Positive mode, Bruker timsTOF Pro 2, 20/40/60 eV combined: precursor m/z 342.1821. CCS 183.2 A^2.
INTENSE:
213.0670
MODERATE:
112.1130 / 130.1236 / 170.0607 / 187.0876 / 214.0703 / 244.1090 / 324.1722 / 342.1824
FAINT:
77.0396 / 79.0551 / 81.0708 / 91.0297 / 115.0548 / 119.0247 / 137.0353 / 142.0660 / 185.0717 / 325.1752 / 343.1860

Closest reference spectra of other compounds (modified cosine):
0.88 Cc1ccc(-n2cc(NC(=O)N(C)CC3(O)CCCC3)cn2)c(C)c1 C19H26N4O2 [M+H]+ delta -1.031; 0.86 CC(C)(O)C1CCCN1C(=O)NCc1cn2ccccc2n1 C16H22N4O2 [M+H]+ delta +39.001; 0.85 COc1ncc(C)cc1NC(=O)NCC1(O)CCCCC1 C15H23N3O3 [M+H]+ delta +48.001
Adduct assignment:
[M+H]+
Formula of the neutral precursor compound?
C19H23N3O3
Which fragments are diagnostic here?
77.0396 = phenyl
Moieties:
alcohol; urea; benzene ring; pyridine
Structure, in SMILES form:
CN(CC1(O)CCCC1)C(=O)Nc1cccc(Oc2ccccc2)n1
